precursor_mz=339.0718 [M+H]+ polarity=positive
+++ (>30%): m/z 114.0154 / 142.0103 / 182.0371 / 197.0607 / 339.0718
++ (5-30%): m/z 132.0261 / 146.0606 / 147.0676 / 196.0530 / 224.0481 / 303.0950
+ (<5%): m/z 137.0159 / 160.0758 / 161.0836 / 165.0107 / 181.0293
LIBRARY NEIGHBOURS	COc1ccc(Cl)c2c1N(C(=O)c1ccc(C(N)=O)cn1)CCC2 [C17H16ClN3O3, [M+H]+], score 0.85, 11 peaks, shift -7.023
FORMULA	C16H13ClF2N2O2
PRECURSOR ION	C16H14ClF2N2O2+
SMILES	COc1ccc(Cl)c2c1N(C(=O)c1ncc(F)cc1F)CCC2
INSTRUMENT	Bruker timsTOF Pro 2
COLLISION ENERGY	20/40/60 eV combined
CCS	165.7
